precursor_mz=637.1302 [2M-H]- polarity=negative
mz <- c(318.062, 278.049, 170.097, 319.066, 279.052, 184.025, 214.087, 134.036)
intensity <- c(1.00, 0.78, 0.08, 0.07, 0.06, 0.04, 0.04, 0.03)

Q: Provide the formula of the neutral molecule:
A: C13H15F2NO4S
Q: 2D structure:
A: CC1(NS(=O)(=O)Cc2ccc(C(=O)O)cc2)CC(F)(F)C1
Q: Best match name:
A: 4-{[(3,3-difluoro-1-methylcyclobutyl)sulfamoyl]methyl}benzoic acid
Q: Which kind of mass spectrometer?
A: Bruker timsTOF Pro 2
Q: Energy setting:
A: 20/40/60 eV combined
Q: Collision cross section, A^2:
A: 225.6
